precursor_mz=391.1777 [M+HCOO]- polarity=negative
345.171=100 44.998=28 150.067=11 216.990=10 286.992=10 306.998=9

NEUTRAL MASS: 346.1794
CANDIDATE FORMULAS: C21H22N4O (+0.4 ppm), C13H24ClFN8 (-0.4 ppm), C18H31FOS2 (-1.6 ppm), C14H28F2O7 (-2.3 ppm); 25 CHNOPSFCl formulas within 5 ppm
FORMULA: C21H22N4O
SMILES: Cc1ccc(CC(NC(=O)c2n[nH]c3c2CCC3)c2ccccn2)cc1
INSTRUMENT: Orbitrap ID-X
COLLISION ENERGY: merged NCE 15/20/60
